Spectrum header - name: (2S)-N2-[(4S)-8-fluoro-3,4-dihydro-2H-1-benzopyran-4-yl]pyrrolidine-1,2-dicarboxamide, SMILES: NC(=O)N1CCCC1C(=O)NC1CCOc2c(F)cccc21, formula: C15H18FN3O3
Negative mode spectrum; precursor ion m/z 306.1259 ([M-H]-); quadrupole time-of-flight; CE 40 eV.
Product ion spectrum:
111.023 Th / 398 [C9H3-]
113.072 Th / 999 [C5H9N2O-]
193.084 Th / 387
236.091 Th / 399
